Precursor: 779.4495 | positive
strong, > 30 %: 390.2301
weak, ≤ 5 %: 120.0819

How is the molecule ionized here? [2M+H]+
Assigned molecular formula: C23H27N5O
What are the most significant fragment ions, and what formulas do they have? 390.2301 C23H28N5O+
Annotated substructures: amide; aniline nitrogen; benzene ring
Any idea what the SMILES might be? C(CN(C)c1ccccc1)C(=O)Nc1cccc(-c2nnc3n2CCCCC3)c1
Exam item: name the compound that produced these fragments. 3-[methyl(phenyl)amino]-N-(3-{5H,6H,7H,8H,9H-[1,2,4]triazolo[4,3-a]azepin-3-yl}phenyl)propanamide
Instrument: Bruker timsTOF Pro 2
Collision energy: 40 eV
Collision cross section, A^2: 284.1
